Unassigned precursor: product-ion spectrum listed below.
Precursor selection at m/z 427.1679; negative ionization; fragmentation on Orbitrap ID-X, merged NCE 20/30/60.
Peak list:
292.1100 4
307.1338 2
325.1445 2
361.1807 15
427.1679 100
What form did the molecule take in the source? [M+Cl]-. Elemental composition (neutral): C22H29FO5. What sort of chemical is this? Steroids and steroid derivatives / Hydroxysteroids. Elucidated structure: CC1CC2C3CCC4=CC(=O)C=CC4(C)C3(F)C(O)CC2(C)C1(O)C(=O)CO.
